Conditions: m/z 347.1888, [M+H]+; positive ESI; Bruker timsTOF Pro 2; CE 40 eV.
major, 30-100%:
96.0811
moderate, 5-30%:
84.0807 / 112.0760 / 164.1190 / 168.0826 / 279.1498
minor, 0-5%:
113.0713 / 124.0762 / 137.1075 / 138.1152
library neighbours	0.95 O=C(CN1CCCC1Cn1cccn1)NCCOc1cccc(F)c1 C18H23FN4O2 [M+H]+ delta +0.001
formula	C18H23FN4O2
fragments	279.1498 C15H20FN2O2+, 168.0826 C9H11FNO+, 96.0811 C6H10N+
smiles	O=C(CN1CCCC1Cn1cccn1)NCCOc1ccc(F)cc1
name	N-[2-(4-fluorophenoxy)ethyl]-2-{2-[(1H-pyrazol-1-yl)methyl]pyrrolidin-1-yl}acetamide
